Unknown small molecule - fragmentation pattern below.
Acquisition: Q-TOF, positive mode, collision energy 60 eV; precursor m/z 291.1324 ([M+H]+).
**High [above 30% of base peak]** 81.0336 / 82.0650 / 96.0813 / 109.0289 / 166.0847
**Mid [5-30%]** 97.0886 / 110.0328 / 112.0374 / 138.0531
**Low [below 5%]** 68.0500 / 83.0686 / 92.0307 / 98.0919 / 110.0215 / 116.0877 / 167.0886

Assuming [M+H]+, what neutral mass results? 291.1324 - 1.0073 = 290.1251 Da.
Taking C13H17F3N2O2 from the 28 candidates at 10 ppm (+3.1 ppm error, RDBE 5).
Product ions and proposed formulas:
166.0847 C7H11F3N+, loss of C6H7NO2
138.0531 C5H7F3N+, loss of C8H11NO2
109.0289 C6H5O2+, loss of C7H13F3N2
97.0886 C6H11N+, loss of C7H7F3NO2
96.0813 C6H10N+, loss of C7H8F3NO2
82.0650 C5H8N+, loss of C8H10F3NO2
81.0336 C5H5O+, loss of C8H13F3N2O
The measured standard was 5-methyl-N-[1-methyl-6-(trifluoromethyl)piperidin-3-yl]furan-3-carboxamide (C13H17F3N2O2), SMILES Cc1cc(C(=O)NC2CCC(C(F)(F)F)N(C)C2)co1.
Configuration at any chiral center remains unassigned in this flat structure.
